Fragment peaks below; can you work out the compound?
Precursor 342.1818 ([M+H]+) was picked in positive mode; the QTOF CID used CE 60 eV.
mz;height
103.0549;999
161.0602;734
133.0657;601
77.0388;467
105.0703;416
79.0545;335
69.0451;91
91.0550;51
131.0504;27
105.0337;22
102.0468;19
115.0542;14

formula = C19H23N3O3
smiles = O=C(NC1CC(Cn2cccn2)CC1O)c1cccc2c1COCC2
